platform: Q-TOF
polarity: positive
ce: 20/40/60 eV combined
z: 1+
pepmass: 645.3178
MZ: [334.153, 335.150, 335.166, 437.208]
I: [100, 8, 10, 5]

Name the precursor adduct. [2M+Na]+. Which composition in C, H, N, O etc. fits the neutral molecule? C18H21N3O2.
